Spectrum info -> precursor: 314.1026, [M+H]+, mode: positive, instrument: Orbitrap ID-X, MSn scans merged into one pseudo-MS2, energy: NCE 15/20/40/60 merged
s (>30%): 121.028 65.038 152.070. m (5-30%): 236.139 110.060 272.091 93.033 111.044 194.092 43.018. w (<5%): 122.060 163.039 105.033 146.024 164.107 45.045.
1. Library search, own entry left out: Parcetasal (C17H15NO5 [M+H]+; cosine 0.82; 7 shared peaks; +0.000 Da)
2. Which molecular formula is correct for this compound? C17H15NO5
3. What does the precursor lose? C2H2O (ketene) to 272.091
4. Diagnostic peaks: 105.033 = benzoyl
5. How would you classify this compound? Phenylpropanoids and polyketides > Depsides and depsidones
6. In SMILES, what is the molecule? c1(OC(C)=O)ccccc1C(=O)Oc1ccc(NC(C)=O)cc1
7. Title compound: Benorilate
